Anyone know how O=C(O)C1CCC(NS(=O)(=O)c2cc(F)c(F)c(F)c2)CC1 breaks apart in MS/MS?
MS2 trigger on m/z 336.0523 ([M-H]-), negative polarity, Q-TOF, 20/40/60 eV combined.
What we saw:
30-100%	146.0223	209.9841 [C6H3F3NO2S-]	336.0523 [C13H13F3NO4S-]
5-30%	147.0063
0-5%	106.0092	111.0050 [C6HF2-]	131.0116 [C6H2F3-]	142.0872 [C7H12NO2-]
